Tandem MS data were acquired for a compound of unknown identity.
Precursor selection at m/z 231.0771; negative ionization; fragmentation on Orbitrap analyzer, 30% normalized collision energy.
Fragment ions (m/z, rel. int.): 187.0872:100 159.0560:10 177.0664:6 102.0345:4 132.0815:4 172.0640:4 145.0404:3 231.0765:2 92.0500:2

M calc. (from [M-H]-): 231.0771 + 1.0073 = 232.0844 Da
5 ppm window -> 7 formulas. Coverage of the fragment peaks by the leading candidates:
C10H14F2N2S -0.9 ppm, 7%
C12H12N2O3 -1.8 ppm, 100%
C7H13ClN6O +1.9 ppm, 4%
C6H13N6O2P +2.7 ppm, 19%
Selected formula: C12H12N2O3 (error -1.8 ppm, RDBE 8).
Can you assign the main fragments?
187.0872 C11H11N2O-, loss of carbon dioxide (CO2)
172.0640 C10H8N2O-, loss of C2H3O2
159.0560 C9H7N2O-, loss of C3H4O2
145.0404 C8H5N2O-, loss of C4H6O2
Annotation: Cn1c(CCC(=O)O)nc2ccccc2c1=O, C12H12N2O3
